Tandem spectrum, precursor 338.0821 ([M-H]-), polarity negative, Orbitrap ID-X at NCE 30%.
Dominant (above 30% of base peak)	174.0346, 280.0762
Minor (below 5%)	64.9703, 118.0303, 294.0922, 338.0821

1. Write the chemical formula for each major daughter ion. 280.0762 C12H14N3O3S-; 64.9703 HO2S-
2. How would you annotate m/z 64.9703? HO2S-
3. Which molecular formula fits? C14H17N3O5S
4. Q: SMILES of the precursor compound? Cc1cnn(C)c1S(=O)(=O)NCc1cccc(OCC(=O)O)c1
